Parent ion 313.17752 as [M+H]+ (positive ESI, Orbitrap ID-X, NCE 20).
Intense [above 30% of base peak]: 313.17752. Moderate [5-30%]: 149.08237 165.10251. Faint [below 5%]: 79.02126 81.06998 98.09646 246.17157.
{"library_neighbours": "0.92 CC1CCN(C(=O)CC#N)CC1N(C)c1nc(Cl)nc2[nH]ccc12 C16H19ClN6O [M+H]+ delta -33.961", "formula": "C16H20N6O", "precursor_ion": "C16H21N6O+", "class": "N-acylpiperidines", "smiles": "CC1CCN(C(=O)CC#N)CC1N(C)c1ncnc2[nH]ccc12", "name": "Tofacitinib"}
